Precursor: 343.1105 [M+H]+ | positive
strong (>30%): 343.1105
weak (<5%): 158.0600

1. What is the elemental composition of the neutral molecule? C18H18N2O3S
2. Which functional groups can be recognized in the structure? sulfonamide, benzene ring, pyridine, furan
3. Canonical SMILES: Cc1ccc(C)c(S(=O)(=O)NCc2ccc(-c3ccco3)nc2)c1
4. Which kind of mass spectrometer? Orbitrap ID-X
5. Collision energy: 20% (normalized)
